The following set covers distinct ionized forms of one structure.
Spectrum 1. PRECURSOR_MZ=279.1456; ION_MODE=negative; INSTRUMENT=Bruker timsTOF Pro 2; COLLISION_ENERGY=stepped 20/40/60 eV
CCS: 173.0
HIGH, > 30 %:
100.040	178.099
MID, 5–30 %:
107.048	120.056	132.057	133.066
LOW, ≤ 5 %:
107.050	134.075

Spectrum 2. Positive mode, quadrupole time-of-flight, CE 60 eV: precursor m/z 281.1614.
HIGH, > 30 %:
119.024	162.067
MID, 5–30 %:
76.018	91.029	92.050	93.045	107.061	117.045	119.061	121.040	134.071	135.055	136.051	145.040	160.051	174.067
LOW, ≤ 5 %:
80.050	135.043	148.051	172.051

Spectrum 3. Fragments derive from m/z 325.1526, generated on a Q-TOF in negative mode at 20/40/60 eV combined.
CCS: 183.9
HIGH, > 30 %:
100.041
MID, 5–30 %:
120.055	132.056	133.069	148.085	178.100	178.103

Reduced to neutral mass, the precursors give 280.1529 from 279.1456 as [M-H]-; 280.1541 from 281.1614 as [M+H]+; 280.1544 from 325.1526 as [M+HCOO]-.
FORMULA	C13H20N4O3
FRAGMENTS	from the [M+HCOO]- precursor, 178.100 C9H12N3O-; 132.056 C7H6N3-; 100.041 C4H6NO2-
SMILES	CC(O)CNC(=O)Nc1ccc(N2CCOCC2)nc1
